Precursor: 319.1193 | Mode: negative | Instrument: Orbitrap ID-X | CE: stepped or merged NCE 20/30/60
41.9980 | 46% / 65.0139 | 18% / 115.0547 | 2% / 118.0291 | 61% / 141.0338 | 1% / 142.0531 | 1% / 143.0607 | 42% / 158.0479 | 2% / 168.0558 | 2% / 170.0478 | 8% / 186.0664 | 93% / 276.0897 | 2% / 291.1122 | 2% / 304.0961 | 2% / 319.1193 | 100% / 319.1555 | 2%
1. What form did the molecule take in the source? [M-H]-
2. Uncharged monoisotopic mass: 320.1273
3. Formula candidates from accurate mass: C13H16F4N4O (+1.7 ppm), C14H21FO7 (-1.7 ppm), C18H16N4O2 (-2.3 ppm), C11H16N10S (-4.5 ppm), C12H21ClN4O4 (+4.5 ppm); 24 CHNOPSFCl formulas within 5 ppm
4. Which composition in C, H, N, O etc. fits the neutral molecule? C18H16N4O2
5. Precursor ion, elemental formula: C18H15N4O2-
6. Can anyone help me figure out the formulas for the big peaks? 186.0664 C10H8N3O-; 170.0478 C10H6N2O-; 143.0607 C9H7N2-; 118.0291 C7H4NO-; 65.0139 C3HN2-; 41.9980 CNO-
7. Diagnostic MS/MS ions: 41.9980 = cyanate
8. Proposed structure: COc1ccc(C=NNC(=O)c2cc(-c3ccccc3)n[nH]2)cc1
9. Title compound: 5-Phenyl-2H-pyrazole-3-carboxylic acid (4-methoxy-benzylidene)-hydrazide
